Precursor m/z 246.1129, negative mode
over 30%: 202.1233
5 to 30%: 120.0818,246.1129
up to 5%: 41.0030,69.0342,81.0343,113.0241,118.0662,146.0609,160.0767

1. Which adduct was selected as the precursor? [M-H]-
2. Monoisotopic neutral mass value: 247.1208
3. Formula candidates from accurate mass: C12H19F2NS (-1.8 ppm), C9H17F4NO2 (+2.6 ppm), C14H17NO3 (-2.7 ppm), C7H14FN7O2 (+3.5 ppm); 6 CHNOPSFCl formulas within 5 ppm
4. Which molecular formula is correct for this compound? C14H17NO3
5. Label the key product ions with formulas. 202.1233 C13H16NO-; 120.0818 C8H10N-
6. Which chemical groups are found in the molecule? carboxylic acid; lactam; benzene ring
7. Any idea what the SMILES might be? OC(=O)C1CCC(=O)N(c2ccc(C)c(C)c2)C1
8. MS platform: Orbitrap ID-X, MSn scans merged into one pseudo-MS2
9. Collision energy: stepped or merged NCE 20/30/40/60
